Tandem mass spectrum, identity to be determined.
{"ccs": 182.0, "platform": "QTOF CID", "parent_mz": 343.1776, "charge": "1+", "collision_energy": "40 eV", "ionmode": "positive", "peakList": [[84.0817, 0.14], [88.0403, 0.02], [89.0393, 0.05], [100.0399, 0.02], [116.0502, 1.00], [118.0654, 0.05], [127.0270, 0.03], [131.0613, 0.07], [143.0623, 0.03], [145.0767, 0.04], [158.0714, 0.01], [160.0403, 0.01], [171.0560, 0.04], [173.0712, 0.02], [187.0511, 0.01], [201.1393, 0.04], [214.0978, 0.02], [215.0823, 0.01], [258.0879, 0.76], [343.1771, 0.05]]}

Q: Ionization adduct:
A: [M+H]+
Q: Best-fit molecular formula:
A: C18H22N4O3
Q: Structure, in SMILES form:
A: O=C1OCCN1Cc1nc(-c2cccc(CN3CCCCC3)c2)no1
